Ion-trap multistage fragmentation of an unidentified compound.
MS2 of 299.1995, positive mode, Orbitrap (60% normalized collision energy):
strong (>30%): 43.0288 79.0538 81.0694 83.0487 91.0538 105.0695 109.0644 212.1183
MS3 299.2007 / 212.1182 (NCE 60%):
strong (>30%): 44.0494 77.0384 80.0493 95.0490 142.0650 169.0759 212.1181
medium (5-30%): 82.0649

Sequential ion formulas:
C20H27O2+, minus C5H11O gives C15H16O+
How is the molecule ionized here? [M+H]+. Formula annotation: C20H26O2. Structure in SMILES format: C1CC2=CC(=O)CCC2C2CCC3(C)C(CCC3(O)C#C)C12. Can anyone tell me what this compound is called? norethindrone.
